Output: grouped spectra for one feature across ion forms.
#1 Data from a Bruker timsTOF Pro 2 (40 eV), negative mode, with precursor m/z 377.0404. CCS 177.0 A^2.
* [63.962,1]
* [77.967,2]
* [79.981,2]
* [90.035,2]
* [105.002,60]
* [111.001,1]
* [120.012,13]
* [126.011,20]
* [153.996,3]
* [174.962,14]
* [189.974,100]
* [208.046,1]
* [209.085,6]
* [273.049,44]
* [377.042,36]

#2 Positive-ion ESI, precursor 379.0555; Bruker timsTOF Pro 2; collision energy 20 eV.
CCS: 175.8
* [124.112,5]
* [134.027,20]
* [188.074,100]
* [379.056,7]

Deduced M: 378.0477 from 377.0404 as [M-H]-; 378.0482 from 379.0555 as [M+H]+.
Based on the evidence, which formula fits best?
C14H19ClN2O4S2
Q: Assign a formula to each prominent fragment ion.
from the [M+H]+ precursor, 188.074 C8H14NO2S+; 134.027 C4H8NO2S+
Identify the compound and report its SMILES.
C1CC1S(=O)(=O)N1CCCC(NS(=O)(=O)c2ccccc2Cl)C1
